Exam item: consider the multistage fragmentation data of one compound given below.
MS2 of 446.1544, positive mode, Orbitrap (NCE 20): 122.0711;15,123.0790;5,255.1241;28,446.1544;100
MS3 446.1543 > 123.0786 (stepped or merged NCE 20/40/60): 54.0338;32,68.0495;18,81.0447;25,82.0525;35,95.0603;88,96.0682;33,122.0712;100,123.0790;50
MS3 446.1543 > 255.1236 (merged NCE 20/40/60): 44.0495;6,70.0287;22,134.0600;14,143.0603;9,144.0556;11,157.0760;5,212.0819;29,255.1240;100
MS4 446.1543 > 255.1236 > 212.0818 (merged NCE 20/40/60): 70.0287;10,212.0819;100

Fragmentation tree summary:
C20H19F3N7O2+ -(C6H4F3N3O)-> C14H15N4O+ -(C2H5N)-> C12H10N3O+
adduct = [M+H]+
formula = C20H18F3N7O2
name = Acrizanib
smiles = CNCc1cc(Oc2ccc3c(ccn3C(=O)Nc3cc(C(F)(F)F)n(C)n3)c2)ncn1
